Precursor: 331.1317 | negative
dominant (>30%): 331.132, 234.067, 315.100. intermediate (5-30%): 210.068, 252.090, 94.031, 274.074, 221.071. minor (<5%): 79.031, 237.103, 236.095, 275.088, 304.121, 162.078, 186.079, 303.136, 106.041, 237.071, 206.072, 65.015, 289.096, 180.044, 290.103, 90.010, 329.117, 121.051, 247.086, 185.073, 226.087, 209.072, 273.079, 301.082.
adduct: [M-H]-
neutral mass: 332.1386
formula: C18H16N6O
smiles: Cc1nc(Nc2cccc(Oc3ccccn3)c2)c2cnn(C)c2n1
name: 1,6-dimethyl-N-[3-(pyridin-2-yloxy)phenyl]-1H-pyrazolo[3,4-d]pyrimidin-4-amine
instrument: Bruker timsTOF Pro 2
collision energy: 40 eV
ccs: 183.7
